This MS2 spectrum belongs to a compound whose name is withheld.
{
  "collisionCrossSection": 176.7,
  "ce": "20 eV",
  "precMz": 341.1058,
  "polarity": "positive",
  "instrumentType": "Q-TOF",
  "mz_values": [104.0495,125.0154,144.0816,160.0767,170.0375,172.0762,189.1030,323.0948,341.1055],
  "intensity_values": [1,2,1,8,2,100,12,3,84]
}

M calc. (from [M+H]+): 341.1058 - 1.0073 = 340.0985 Da
10 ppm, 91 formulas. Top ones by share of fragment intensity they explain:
C14H14F2N4O4 +0.6 ppm, 100%
C19H17ClN2O2 +2.0 ppm, 100%
C18H17N2O3P +2.5 ppm, 100%
C17H16N4O2S -2.6 ppm, 100%
C17H13FN4O3 +4.0 ppm, 100%
Fragments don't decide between C19H17ClN2O2 and C14H14F2N4O4 here. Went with C19H17ClN2O2 (+2.0 ppm, RDBE 12).
Peak-by-peak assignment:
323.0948 C19H16ClN2O+, loss of water (H2O)
189.1030 C11H13N2O+, loss of C8H5ClO
172.0762 C11H10NO+, loss of C8H8ClNO
160.0767 C10H10NO+, loss of C9H8ClNO
Portions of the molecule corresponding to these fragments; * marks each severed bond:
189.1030 *NCCc1coc(-c2ccccc2)n1
172.0762 *CCc1coc(-c2ccccc2)n1
160.0767 *Cc1coc(-c2ccccc2)n1
Everything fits 2-(2-chlorophenyl)-N-[2-(2-phenyl-1,3-oxazol-4-yl)ethyl]acetamide, C19H17ClN2O2, SMILES c1ccc(CC(=O)NCCc2coc(-c3ccccc3)n2)c(Cl)c1.
